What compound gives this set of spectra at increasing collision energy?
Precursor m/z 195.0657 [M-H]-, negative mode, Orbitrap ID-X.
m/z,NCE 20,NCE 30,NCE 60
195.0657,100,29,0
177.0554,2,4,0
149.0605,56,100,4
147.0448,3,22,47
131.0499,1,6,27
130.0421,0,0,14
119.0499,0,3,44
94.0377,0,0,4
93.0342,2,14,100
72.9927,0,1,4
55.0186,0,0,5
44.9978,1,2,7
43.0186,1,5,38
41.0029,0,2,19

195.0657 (C10H11O4-) rules the low-energy spectrum, and 93.0342 (C6H5O-) rules the high-energy one.
{"fragments": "149.0605 C9H9O2-, 131.0499 C9H7O-, 119.0499 C8H7O-, 93.0342 C6H5O-, 43.0186 C2H3O-, 41.0029 C2HO-", "formula": "C10H12O4", "smiles": "O=C(O)C(O)CCc1ccc(O)cc1", "name": "2-hydroxy-4-(4-hydroxyphenyl)butanoic acid"}
